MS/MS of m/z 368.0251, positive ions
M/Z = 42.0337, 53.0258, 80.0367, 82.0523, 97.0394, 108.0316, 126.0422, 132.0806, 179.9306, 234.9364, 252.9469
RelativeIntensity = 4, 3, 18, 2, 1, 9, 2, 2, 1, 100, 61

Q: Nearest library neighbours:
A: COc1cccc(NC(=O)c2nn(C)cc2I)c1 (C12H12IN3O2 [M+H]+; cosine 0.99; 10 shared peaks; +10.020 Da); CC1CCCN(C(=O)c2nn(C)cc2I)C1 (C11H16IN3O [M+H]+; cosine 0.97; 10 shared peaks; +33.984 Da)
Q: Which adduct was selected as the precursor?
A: [M+H]+
Q: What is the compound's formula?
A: C14H14IN3O
Q: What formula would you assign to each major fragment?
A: 234.9364 C5H4IN2O+; 108.0316 C5H4N2O+; 80.0367 C4H4N2+; 42.0337 C2H4N+
Q: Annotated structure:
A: CC1Cc2ccccc2N1C(=O)c1nn(C)cc1I
Q: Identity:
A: 1-[(4-iodo-1-methyl-1H-pyrazol-3-yl)carbonyl]-2-methylindoline
Q: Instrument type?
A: Orbitrap ID-X
Q: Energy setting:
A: NCE 60
